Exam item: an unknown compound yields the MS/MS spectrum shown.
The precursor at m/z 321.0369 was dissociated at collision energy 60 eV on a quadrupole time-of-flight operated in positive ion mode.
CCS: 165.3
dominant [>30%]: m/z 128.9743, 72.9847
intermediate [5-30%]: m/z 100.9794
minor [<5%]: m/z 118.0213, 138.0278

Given [M+H]+, one obtains M = 321.0369 - 1.0073 = 320.0296 Da.
10 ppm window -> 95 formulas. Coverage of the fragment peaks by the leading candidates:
C7H9F4N4O4P -0.4 ppm, 100%
C14H12N2O3S2 +2.2 ppm, 100%
C11H8ClF3N4O2 +2.6 ppm, 100%
While C11H8ClF3N4O2 and C14H12N2O3S2 explain an equal share of the peaks, the assignment goes to C11H8ClF3N4O2 (+2.6 ppm, RDBE 8).
Fragment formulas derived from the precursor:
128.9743 C5H2ClO2+, loss of C6H7F3N4
118.0213 C3H2F2N3+, loss of C8H7ClFNO2
100.9794 C4H2ClO+, loss of C7H7F3N4O
72.9847 C3H2Cl+, loss of C8H7F3N4O2
For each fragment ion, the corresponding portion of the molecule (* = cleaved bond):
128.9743 *C(=O)c1ccc(Cl)o1
100.9794 *c1ccc(Cl)o1
It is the C11H8ClF3N4O2 compound drawn as O=C(c1ccc(Cl)o1)N1CCn2c(nnc2C(F)(F)F)C1.
